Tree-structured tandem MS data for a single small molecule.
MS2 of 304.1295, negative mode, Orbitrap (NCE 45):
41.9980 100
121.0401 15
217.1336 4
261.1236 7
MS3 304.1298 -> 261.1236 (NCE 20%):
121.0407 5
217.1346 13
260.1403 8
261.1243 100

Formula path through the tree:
C15H18N3O4- -(CHNO)-> C14H17N2O3-
Adduct: [M-H]-
Formula: C15H19N3O4
Smiles: NC(=O)c1ccc(C(=O)N2CCC(CCC(=O)O)CC2)nc1
